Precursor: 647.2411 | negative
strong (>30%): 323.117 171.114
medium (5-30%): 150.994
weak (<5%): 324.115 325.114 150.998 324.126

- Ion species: [2M-H]-
- Assigned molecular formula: C16H21ClN2O3
- Interpreted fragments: 323.117 C16H20ClN2O3-, 171.114 C8H15N2O2-
- Predicted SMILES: c1cc(CC(=O)N2CCN(CCCC(=O)O)CC2)ccc1Cl
- Structure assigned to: 4-{4-[2-(4-chlorophenyl)acetyl]piperazin-1-yl}butanoic acid
- MS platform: Bruker timsTOF Pro 2
- Which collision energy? 40 eV
- CCS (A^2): 246.3
